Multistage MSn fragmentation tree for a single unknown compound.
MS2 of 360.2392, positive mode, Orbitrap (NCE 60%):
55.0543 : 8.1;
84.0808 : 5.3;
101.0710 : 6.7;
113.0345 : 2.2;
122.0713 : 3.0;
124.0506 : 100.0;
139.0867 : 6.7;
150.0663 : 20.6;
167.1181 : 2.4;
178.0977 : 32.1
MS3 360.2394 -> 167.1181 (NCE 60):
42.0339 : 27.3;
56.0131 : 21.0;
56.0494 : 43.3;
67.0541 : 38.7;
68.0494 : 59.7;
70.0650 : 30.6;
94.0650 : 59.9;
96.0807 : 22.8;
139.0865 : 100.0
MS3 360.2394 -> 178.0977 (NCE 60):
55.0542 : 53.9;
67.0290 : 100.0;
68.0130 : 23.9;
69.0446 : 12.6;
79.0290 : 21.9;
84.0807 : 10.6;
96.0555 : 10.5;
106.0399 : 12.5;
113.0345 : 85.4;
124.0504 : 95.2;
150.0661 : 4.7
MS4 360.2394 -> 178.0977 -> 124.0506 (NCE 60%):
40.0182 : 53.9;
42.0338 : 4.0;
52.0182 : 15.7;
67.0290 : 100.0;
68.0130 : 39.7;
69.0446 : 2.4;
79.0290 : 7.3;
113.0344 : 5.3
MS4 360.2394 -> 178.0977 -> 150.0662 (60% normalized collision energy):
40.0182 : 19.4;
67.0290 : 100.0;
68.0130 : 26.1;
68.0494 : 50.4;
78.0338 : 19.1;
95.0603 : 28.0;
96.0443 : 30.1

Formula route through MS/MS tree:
C19H30N5O2+ -(C10H15N3O)-> C9H15N2O+
C19H30N5O2+ -(C10H18N2O)-> C9H12N3O+ -(C4H6)-> C5H6N3O+
C19H30N5O2+ -(C10H18N2O)-> C9H12N3O+ -(C2H4)-> C7H8N3O+
1. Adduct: [M+H]+
2. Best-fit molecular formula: C19H29N5O2
3. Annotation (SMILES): O=C1NCCCN1C1CCN(c2cncc(OC3CCCCC3)n2)CC1
